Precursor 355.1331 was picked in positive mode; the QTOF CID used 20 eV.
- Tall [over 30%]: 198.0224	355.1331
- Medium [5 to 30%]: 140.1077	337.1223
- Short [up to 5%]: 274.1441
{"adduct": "[M+H]+", "precursor_ion": "C16H23N2O5S+", "fragments": "337.1223 C16H21N2O4S+; 198.0224 C8H8NO3S+; 140.1077 C8H14NO+", "neutral_losses": "H2O (water) to 337.1223", "formula": "C16H22N2O5S", "rdbe": "7", "groups": "carboxylic acid, amide, sulfonamide, benzene ring, piperidine", "smiles": "NS(=O)(=O)Cc1cccc(C(=O)N2CCCCC2CCC(=O)O)c1"}
